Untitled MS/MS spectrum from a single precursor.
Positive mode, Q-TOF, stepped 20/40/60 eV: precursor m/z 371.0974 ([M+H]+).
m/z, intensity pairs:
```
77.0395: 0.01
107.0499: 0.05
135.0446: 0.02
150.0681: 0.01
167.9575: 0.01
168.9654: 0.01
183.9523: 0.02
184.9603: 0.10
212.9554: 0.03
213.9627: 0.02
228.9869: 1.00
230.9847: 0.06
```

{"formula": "C16H23BrN2O3", "groups": "amide, methoxy, secondary amine, benzene ring, piperidine, aryl bromide", "smiles": "COc1cc(Br)c(CNC2CCN(C(C)=O)CC2)cc1OC"}
